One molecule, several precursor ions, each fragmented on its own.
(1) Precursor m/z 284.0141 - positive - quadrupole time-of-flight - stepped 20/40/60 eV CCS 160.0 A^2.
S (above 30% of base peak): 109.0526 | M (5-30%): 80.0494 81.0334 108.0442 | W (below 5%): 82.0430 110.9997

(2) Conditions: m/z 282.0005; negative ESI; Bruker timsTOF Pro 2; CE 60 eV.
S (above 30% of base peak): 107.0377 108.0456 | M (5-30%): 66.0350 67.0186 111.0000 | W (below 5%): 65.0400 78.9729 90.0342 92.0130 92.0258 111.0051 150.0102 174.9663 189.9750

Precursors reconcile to 283.0068 from 284.0141 as [M+H]+; 283.0078 from 282.0005 as [M-H]-.
1. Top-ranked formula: C12H10ClNO3S
2. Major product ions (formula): from the [M+H]+ precursor, 109.0526 C6H7NO+, 108.0442 C6H6NO+, 80.0494 C5H6N+
3. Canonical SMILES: O=S(=O)(Nc1cccc(O)c1)c1ccc(Cl)cc1
